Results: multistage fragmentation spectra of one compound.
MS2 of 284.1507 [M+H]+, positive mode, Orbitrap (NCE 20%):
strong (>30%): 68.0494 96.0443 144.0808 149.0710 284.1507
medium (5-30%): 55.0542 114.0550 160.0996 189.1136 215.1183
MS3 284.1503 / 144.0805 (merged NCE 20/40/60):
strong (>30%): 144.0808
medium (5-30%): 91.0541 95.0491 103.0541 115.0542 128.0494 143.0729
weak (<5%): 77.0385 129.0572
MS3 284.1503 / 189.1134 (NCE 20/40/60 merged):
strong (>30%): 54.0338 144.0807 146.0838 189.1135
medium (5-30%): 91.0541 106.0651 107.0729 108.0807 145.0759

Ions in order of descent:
C15H18N5O+, minus C5H5NO gives C10H13N4+
{"formula": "C15H17N5O", "smiles": "Cc1nc(Cn2cc(CN(C)c3ccccc3)nn2)co1"}
